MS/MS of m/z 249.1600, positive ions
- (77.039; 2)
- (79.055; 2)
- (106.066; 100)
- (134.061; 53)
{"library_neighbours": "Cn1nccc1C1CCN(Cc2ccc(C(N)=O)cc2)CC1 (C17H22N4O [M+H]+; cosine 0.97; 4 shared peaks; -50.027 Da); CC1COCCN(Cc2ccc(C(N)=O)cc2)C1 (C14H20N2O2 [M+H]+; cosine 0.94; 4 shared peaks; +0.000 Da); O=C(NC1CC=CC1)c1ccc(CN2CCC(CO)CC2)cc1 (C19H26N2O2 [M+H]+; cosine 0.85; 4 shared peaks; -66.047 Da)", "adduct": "[M+H]+", "neutral_mass": "248.1525", "formula": "C14H20N2O2", "fragments": "134.061 C8H8NO+; 106.066 C7H8N+", "smiles": "CC1(C)CC(NCc2ccc(C(N)=O)cc2)CO1", "name": "4-{[(5,5-dimethyloxolan-3-yl)amino]methyl}benzamide", "instrument": "Bruker timsTOF Pro 2", "collision_energy": "40 eV", "ccs": "165.5"}
